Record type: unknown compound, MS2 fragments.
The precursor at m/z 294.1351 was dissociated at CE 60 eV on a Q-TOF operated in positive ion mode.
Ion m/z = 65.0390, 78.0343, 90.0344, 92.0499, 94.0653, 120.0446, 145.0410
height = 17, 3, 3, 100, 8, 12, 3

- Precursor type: [M+H]+
- what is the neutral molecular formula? C16H15N5O
- Predicted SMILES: Cc1ccc(C(=O)Nc2cccc(-c3ncn(C)n3)c2)cn1
